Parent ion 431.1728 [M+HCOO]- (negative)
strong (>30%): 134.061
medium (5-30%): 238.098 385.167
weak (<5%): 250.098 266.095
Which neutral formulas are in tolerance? C23H22N4O2 (+0.8 ppm), C17H28Cl2N6 (-1.7 ppm), C12H30N6O4S2 (-6.2 ppm), C14H25F3N4O5 (-8.0 ppm), C20H32ClO3P (-8.2 ppm); 92 CHNOPSFCl formulas within 10 ppm. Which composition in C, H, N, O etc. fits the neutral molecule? C23H22N4O2. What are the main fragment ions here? 385.167 C23H21N4O2-; 238.098 C14H12N3O-; 134.061 C8H8NO-. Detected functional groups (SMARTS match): amide; benzene ring; pyridine. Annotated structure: NC(=O)c1cccc(CCNc2ccc(C(=O)N3CCc4ccccc43)cn2)c1. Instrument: Bruker timsTOF Pro 2. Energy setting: 40 eV. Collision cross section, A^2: 200.1.
